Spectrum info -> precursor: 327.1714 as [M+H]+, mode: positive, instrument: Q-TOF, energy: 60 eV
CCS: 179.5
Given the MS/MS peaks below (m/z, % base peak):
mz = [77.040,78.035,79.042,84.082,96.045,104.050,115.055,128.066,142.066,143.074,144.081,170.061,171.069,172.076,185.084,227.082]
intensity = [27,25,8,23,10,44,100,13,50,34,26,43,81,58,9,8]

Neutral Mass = 326.1630
Formula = C19H22N2O3
Rdbe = 10
Smiles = CCOC1CCCN(C(=O)c2ccnc(Oc3ccccc3)c2)C1
